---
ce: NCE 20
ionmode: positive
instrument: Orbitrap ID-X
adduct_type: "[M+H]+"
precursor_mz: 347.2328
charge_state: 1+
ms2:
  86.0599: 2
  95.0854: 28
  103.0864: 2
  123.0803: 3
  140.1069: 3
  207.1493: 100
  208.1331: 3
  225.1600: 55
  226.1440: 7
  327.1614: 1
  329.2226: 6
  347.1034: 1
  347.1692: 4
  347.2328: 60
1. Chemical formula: C20H30N2O3
2. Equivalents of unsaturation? 7
3. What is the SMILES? O=C(NC1COCC1NC(=O)C1CCC=CCC1)C1CCC=CCC1
